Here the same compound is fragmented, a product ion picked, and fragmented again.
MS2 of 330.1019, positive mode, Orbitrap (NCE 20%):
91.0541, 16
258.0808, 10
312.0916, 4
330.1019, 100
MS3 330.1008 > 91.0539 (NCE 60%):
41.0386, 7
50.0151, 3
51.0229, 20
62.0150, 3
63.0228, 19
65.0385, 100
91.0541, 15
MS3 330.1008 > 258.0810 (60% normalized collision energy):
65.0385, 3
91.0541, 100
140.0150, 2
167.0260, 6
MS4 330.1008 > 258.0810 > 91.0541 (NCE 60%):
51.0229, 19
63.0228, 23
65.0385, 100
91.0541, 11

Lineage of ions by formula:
C15H16N5O2S+ -(C8H9N5O2S)-> C7H7+
C15H16N5O2S+ -(C3H4O2)-> C12H12N5S+ -(C5H5N5S)-> C7H7+
adduct	[M+H]+
formula	C15H15N5O2S
smiles	CC(Sc1nc2c(N)ncnc2n1Cc1ccccc1)C(=O)O
